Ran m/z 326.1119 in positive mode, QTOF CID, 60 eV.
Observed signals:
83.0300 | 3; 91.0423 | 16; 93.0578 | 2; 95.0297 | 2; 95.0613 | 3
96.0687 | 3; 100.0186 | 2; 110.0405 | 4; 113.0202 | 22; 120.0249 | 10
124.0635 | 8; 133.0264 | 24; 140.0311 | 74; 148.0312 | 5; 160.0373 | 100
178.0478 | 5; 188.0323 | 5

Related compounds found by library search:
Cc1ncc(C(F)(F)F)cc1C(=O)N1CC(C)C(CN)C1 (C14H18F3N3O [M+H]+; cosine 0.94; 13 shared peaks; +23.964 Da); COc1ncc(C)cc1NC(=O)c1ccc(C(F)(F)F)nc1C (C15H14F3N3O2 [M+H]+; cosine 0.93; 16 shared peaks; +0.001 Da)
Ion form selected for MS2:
[M+H]+
Which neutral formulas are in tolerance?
C9H20Cl2F3N5 (-0.5 ppm), C15H14F3N3O2 (+2.5 ppm), C7H18F3N5O4S (+4.5 ppm), C12H21ClFN3O2S (+5.9 ppm); 60 CHNOPSFCl formulas within 10 ppm
Molecular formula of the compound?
C15H14F3N3O2
Which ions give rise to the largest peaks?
188.0323 C8H5F3NO+; 160.0373 C7H5F3N+; 140.0311 C7H4F2N+; 124.0635 C6H8N2O+; 120.0249 C7H3FN+; 96.0687 C5H8N2+
What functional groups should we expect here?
amide, methoxy, pyridine, trifluoromethyl
Give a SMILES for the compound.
c1c(C)cnc(OC)c1NC(=O)c1cc(C(F)(F)F)cnc1C
